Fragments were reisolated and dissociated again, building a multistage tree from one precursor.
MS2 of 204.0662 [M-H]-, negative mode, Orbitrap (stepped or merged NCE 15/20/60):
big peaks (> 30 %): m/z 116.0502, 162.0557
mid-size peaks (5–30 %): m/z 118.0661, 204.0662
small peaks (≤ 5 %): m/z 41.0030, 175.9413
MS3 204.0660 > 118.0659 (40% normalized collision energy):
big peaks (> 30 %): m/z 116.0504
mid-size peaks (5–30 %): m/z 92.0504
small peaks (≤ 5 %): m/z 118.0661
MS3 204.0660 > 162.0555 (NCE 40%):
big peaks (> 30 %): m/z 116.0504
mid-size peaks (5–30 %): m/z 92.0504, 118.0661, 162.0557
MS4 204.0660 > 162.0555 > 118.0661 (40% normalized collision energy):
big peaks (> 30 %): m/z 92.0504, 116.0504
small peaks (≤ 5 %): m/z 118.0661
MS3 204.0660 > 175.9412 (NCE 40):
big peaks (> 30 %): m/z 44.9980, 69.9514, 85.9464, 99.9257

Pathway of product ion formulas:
C11H10NO3- -(C3H2O3)-> C8H8N-
C11H10NO3- -(C2H2O)-> C9H8NO2- -(CO2)-> C8H8N-
Which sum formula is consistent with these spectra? C11H11NO3
Connectivity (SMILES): O=C(O)C1Cc2ccccc2N1C(C)=O
